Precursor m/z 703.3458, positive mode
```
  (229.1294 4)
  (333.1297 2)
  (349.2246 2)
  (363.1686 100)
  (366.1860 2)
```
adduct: [2M+Na]+
neutral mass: 340.1787
formula: C20H24N2O3
precursor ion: C40H48N4NaO6+
fragments: 363.1686 C20H24N2NaO3+
rdbe: 10
instrument: Bruker timsTOF Pro 2
collision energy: 40 eV
ccs: 262.6
